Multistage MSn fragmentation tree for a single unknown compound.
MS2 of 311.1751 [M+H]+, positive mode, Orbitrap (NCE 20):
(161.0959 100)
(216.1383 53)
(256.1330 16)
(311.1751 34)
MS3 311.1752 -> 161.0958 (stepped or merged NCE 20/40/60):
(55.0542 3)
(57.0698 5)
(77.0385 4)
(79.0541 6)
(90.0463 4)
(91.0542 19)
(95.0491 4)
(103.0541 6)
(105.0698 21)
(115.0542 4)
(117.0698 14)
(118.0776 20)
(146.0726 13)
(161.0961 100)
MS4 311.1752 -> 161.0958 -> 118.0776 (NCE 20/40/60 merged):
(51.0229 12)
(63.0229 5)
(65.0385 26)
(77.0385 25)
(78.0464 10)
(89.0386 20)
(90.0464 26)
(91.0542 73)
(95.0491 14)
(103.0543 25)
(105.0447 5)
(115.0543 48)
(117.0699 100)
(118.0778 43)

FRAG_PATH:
C19H23N2O2+ -(C8H10N2O)-> C11H13O+ -(C2H3O)-> C9H10+
Which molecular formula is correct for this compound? C19H22N2O2
Enter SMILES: CC(C)(C)c1ccc(C(=O)N2CC(Oc3ccncc3)C2)cc1
Common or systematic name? 4-{[1-(4-tert-butylbenzoyl)azetidin-3-yl]oxy}pyridine
